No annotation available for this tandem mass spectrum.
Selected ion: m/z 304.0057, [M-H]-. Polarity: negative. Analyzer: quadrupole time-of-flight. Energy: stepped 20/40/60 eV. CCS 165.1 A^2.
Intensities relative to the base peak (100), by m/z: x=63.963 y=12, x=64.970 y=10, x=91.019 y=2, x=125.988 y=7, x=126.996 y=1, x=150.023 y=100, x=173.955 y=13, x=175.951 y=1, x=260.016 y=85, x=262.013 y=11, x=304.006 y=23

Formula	C11H12ClNO5S
Smiles	O=C(O)c1ccc(Cl)c(S(=O)(=O)N2CCOCC2)c1
Name	4-chloro-3-(morpholine-4-sulfonyl)benzoic acid
